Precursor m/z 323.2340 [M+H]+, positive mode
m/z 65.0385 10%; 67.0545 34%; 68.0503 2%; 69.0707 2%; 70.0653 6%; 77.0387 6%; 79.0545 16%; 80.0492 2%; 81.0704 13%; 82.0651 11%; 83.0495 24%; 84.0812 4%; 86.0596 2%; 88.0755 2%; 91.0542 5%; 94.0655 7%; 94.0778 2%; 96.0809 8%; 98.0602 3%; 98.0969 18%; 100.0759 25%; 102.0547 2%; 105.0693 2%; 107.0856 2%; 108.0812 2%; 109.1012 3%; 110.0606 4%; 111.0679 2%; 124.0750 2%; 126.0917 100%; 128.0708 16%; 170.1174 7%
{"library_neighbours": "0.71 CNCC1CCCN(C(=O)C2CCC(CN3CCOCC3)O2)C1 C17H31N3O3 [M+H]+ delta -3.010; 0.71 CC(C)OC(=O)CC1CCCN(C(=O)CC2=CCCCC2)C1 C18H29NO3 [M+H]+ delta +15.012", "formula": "C18H30N2O3", "fragments": "128.0708 C6H10NO2+, 126.0917 C7H12NO+, 100.0759 C5H10NO+, 98.0969 C6H12N+, 83.0495 C5H7O+, 81.0704 C6H9+, 79.0545 C6H7+, 67.0545 C5H7+", "smiles": "C1CC1CC1(CNC(=O)C2CCC(CN3CCOCC3)O2)CC1", "instrument": "Bruker timsTOF Pro 2", "collision_energy": "60 eV", "ccs": "180.3"}
